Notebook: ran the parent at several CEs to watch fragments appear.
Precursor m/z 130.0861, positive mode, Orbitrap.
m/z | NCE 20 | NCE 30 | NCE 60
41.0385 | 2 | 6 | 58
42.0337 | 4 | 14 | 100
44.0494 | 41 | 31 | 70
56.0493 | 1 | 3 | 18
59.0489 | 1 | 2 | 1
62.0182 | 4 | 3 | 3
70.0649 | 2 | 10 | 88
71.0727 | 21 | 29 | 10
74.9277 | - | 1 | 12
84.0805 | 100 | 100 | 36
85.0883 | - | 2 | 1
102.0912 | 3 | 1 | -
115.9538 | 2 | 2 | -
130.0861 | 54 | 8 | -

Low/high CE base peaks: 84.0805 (C5H10N+) / 42.0337 (C2H4N+).
Which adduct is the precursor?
[M+H]+
For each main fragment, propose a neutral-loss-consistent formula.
84.0805 C5H10N+; 71.0727 C4H9N+; 70.0649 C4H8N+; 56.0493 C3H6N+; 44.0494 C2H6N+; 42.0337 C2H4N+; 41.0385 C3H5+
State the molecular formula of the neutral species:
C6H11NO2
Structure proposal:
CN(CC(=O)O)C1CC1
